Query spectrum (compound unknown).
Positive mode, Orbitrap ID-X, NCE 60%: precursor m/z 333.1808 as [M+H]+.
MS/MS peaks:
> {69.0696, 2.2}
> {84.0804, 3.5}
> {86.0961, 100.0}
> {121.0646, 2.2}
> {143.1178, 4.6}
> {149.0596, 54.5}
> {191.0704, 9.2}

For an [M+H]+ ion, the uncharged species has mass 333.1808 - 1.0073 = 332.1735 Da.
Mass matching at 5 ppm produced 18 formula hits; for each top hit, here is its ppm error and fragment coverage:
C18H24N2O4 -0.3 ppm, 100%
C11H24N8O2S -2.3 ppm, 100%
C13H25ClN6O2 +2.3 ppm, 69%
C12H25N6O3P +2.9 ppm, 95%
C11H21FN8O3 +4.4 ppm, 95%
Tied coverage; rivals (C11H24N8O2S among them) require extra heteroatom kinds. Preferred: C18H24N2O4, -0.3 ppm, RDBE 8.
Reading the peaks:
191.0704 C11H11O3+, loss of C7H14N2O
149.0596 C9H9O2+, loss of C9H16N2O2
143.1178 C7H15N2O+, loss of C11H10O3
86.0961 C5H12N+, loss of C13H13NO4
84.0804 C5H10N+, loss of C13H15NO4; tetrahydropyridinium (piperidine type)
Note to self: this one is N1(C(=O)CNC(=O)CCc2ccc3c(c2)OCCO3)CCCCC1, C18H24N2O4.
